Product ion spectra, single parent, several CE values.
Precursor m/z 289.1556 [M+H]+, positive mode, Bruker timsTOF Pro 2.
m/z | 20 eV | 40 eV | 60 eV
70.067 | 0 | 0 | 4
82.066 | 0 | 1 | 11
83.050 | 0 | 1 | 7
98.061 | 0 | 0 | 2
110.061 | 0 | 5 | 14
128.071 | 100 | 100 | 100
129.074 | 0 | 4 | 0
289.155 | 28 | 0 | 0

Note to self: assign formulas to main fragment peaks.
128.071 C6H10NO2+, 110.061 C6H8NO+, 82.066 C5H8N+
MolecularFormula:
C16H20N2O3
Proposed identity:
1-[2-(2-methyl-2,3-dihydro-1H-indol-1-yl)-2-oxoethyl]pyrrolidine-3-carboxylic acid
Please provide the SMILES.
CC1Cc2ccccc2N1C(=O)CN1CCC(C(=O)O)C1
